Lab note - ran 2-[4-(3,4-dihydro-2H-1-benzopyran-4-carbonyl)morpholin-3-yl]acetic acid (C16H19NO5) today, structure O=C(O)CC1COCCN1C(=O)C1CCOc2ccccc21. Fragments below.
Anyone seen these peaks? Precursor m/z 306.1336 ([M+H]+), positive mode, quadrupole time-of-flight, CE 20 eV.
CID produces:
86.061 (14, C4H8NO+), 105.071 (5, C8H9+), 133.066 (100, C9H9O+), 146.082 (77, C6H12NO3+), 204.103 (3, C12H14NO2+), 246.113 (22, C14H16NO3+), 288.124 (18, C16H18NO4+), 306.134 (38, C16H20NO5+)
CCS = 164.5
